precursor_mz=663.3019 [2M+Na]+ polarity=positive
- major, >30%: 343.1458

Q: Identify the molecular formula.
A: C17H24N2O2S
Q: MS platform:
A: Bruker timsTOF Pro 2
Q: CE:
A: 40 eV
Q: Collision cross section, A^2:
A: 266.8
